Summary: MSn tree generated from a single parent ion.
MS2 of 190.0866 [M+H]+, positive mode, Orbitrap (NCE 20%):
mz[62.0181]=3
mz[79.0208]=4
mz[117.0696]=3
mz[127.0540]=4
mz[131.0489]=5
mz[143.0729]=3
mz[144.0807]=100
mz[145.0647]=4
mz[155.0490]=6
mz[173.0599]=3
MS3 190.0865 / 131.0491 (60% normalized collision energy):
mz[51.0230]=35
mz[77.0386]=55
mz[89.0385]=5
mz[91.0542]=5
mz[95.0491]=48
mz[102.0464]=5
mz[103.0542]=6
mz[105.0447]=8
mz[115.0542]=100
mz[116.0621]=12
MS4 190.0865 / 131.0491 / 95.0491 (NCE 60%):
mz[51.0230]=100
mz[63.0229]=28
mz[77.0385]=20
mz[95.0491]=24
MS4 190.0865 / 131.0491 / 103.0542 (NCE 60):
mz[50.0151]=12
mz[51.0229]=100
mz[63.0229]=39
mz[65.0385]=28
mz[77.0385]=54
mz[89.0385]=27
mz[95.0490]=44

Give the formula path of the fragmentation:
C11H12NO2+, minus C2H5NO gives C9H7O+, minus C3 gives C6H7O+
C11H12NO2+, minus C2H5NO gives C9H7O+, minus CO gives C8H7+
Identify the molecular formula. C11H11NO2. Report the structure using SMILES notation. C#Cc1ccc(CC(N)C(=O)O)cc1.
